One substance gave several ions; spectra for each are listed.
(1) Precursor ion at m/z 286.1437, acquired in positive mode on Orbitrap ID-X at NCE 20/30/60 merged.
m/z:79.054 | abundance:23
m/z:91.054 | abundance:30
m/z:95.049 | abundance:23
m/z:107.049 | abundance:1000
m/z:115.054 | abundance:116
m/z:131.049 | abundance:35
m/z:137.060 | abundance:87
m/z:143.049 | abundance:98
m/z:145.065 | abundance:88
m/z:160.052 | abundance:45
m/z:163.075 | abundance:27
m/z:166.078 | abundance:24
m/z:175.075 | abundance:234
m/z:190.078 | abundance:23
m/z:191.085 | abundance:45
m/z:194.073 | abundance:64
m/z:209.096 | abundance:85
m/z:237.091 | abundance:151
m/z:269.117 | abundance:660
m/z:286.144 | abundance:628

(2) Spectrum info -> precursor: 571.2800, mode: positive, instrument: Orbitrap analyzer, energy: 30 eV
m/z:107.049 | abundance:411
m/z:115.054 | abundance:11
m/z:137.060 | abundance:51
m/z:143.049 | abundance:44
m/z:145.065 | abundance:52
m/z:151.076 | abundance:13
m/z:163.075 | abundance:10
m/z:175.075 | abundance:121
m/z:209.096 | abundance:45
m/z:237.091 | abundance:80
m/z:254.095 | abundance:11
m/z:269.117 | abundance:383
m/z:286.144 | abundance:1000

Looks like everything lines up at 285.1364 from 286.1437 as [M+H]+, 285.1364 from 571.2800 as [2M+H]+ neutral.
Elemental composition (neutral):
C17H19NO3
Interpreted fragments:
from the [M+H]+ precursor, 269.117 C17H17O3+, 237.091 C16H13O2+, 175.075 C11H11O2+, 115.054 C9H7+, 107.049 C7H7O+
Which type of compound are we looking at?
Organoheterocyclic compounds / Isoquinolines and derivatives
Compound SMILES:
C1(Cc2ccc(O)cc2)NCCc2cc(OC)c(O)cc21
So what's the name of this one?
Coclaurine
